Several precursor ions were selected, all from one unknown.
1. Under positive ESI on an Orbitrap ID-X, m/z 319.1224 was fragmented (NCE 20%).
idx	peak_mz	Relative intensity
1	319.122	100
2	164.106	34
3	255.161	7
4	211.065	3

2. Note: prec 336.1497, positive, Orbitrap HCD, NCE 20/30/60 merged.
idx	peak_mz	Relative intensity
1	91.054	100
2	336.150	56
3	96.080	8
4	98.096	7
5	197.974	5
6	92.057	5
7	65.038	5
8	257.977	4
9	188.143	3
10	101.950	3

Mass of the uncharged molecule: 318.1151 from 319.1224 as [M+H]+, 318.1159 from 336.1497 as [M+NH4]+.
Formula:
C15H18N4O2S
Label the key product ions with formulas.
from the [M+NH4]+ precursor, 91.054 C7H7+
Inferred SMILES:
O=S(=O)(Cc1ccccc1)Nc1cnc(N2CCCC2)nc1
